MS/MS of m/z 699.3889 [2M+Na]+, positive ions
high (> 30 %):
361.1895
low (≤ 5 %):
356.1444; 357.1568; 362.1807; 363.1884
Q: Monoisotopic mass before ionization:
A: 338.1994
Q: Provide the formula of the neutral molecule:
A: C21H26N2O2
Q: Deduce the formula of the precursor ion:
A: C42H52N4NaO4+
Q: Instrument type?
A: Bruker timsTOF Pro 2
Q: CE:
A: 20 eV
Q: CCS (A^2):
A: 266.3
